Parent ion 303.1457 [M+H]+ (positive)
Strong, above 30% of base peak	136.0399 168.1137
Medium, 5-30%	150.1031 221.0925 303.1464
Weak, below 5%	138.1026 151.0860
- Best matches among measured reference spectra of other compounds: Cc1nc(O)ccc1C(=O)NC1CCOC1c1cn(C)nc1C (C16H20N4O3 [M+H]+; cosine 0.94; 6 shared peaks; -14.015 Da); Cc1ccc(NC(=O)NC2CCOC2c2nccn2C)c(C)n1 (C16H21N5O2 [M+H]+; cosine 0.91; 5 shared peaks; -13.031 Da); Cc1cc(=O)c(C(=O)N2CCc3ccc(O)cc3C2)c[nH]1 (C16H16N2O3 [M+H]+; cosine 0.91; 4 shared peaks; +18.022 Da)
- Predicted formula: C15H18N4O3
- Ring/double-bond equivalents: 9
- SMILES: Cc1nc(O)ccc1C(=O)NC1CCOC1c1cnn(C)c1
- Instrument: Bruker timsTOF Pro 2
- Which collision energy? 20 eV
- CCS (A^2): 177.4
